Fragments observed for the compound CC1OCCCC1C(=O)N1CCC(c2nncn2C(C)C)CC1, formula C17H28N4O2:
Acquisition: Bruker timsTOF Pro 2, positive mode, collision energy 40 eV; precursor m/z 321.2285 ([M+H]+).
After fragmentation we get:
Big peaks: 153.1140 195.1610
Mid-size peaks: 99.0807 136.0878 151.0983 179.0936 221.1404
Small peaks: 81.0701 82.0650 192.1392 277.2036 303.2177
